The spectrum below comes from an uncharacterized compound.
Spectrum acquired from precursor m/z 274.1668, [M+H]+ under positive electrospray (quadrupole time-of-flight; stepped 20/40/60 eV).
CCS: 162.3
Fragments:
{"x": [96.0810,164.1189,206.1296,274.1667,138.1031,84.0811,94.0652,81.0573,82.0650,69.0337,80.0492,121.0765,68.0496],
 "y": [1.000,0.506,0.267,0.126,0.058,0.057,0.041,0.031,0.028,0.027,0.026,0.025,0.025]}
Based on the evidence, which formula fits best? C14H19N5O. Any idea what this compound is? 5-cyclopropyl-3-({2-[(1H-pyrazol-1-yl)methyl]pyrrolidin-1-yl}methyl)-1,2,4-oxadiazole. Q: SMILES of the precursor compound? C1(Cn2cccn2)CCCN1Cc1noc(C2CC2)n1.
